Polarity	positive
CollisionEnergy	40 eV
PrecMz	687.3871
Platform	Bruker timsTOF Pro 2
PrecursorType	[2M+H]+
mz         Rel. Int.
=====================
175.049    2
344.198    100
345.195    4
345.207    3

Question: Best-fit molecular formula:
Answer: C19H25N3O3
Question: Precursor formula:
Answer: C38H51N6O6+
Question: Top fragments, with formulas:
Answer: 344.198 C19H26N3O3+
Question: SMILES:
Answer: O=C(NC1CCOC2(CCCCC2)C1)c1ccc2[nH]c(CO)nc2c1
Question: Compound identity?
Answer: 2-(hydroxymethyl)-N-{1-oxaspiro[5.5]undecan-4-yl}-1H-1,3-benzodiazole-5-carboxamide
